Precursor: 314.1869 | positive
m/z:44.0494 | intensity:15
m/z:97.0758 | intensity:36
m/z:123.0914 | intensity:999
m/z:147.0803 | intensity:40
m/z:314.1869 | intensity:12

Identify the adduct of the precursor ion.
[M+H]+
Which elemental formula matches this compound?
C18H23N3O2
Parent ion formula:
C18H24N3O2+
Write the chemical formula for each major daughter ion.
147.0803 C10H11O+, 123.0914 C7H11N2+, 97.0758 C5H9N2+
Anyone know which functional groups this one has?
amide, methoxy, benzene ring, pyrazole
What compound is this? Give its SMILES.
C1CC(C(=O)NC(C)c2cn(C)nc2C)c2cc(OC)ccc21
Instrument:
Orbitrap ID-X
Collision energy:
NCE 30
